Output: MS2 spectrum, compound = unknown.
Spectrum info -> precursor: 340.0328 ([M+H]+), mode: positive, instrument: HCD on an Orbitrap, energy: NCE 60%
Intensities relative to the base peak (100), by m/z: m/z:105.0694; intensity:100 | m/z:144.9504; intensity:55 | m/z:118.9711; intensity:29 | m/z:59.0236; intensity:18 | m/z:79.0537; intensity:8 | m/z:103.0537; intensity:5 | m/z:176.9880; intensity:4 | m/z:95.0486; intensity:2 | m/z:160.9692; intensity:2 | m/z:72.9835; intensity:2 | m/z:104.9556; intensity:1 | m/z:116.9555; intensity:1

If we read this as [M+H]+, the neutral should be 340.0328 - 1.0073 = 339.0255 Da.
56 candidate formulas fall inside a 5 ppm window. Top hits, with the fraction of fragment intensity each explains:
C11H12ClF2N3O3S -0.2 ppm, 100%
C10H12F2N3O4PS +0.3 ppm, 100%
C7H13F3N3O5PS -3.1 ppm, 98%
C14H11ClFN3O2S +3.2 ppm, 100%
C14H14ClN3OS2 -3.4 ppm, 100%
Result: C14H14ClN3OS2 (-3.4 ppm, RDBE 9). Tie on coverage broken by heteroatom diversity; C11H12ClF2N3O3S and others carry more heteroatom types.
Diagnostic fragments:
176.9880 C5H6ClN2OS+, loss of C9H9NS
144.9504 C5H2ClOS+, loss of C9H13N3S
118.9711 C4H4ClS+, loss of C10H11N3OS
105.0694 C8H9+, loss of C6H6ClN3OS2
103.0537 C8H7+, loss of C6H8ClN3OS2
79.0537 C6H7+, loss of C8H8ClN3OS2
59.0236 CH3N2O+, loss of C13H12ClNS2
Substructures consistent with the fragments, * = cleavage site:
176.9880 *NNC(=O)c1ccc(Cl)s1
144.9504 *C(=O)c1ccc(Cl)s1
118.9711 *c1ccc(Cl)s1
105.0694 *C(C)c1ccccc1
On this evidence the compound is 2-[(5-chloro-2-thienyl)carbonyl]-N-(1-phenylethyl)hydrazinecarbothioamide (C14H14ClN3OS2), SMILES CC(NC(=S)NNC(=O)c1ccc(Cl)s1)c1ccccc1.
